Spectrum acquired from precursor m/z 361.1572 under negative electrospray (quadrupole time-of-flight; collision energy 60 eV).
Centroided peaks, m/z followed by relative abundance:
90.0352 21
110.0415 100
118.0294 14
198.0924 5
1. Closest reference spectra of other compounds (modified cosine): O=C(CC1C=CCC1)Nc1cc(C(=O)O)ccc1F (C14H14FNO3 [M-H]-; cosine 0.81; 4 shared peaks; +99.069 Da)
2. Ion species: [M-H]-
3. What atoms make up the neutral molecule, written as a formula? C19H23FN2O4
4. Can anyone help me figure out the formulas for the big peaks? 198.0924 C13H12NO-; 118.0294 C7H4NO-; 110.0415 C6H5FN-; 90.0352 C6H4N-
5. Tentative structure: c1(NC(=O)C2CCCCC2C(=O)N2CCCC2)cc(C(=O)O)ccc1F
